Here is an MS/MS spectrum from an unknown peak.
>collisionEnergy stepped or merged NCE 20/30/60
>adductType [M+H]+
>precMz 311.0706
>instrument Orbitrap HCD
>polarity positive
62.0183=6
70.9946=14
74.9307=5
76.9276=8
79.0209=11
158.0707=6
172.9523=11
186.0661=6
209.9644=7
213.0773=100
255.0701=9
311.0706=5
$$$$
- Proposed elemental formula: C14H10N6OS
- Putative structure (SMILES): O=c1c2cnn(-c3ccccc3)c2ncn1Cc1csnn1
